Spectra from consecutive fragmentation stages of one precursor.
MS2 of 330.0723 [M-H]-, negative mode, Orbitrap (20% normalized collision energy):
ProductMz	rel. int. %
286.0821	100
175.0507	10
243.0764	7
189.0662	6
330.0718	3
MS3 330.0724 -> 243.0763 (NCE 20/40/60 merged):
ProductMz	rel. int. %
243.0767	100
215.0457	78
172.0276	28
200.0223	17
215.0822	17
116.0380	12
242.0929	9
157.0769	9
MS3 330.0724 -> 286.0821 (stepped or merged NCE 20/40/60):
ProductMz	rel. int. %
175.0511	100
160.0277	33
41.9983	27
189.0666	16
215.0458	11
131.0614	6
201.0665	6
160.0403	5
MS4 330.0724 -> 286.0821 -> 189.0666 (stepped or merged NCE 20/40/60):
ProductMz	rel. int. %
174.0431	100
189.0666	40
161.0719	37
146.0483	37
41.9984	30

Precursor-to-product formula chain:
C15H12N3O6- -(C2HNO3)-> C13H11N2O3-
C15H12N3O6- -(CO2)-> C14H12N3O4- -(C4H3NO2)-> C10H9N2O2-
- Which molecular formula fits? C15H13N3O6
- Name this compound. Thalidomide-NH-CH2-COOH
- Output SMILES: c1ccc2c(c1NCC(=O)O)C(=O)N(C1CCC(=O)NC1=O)C2=O
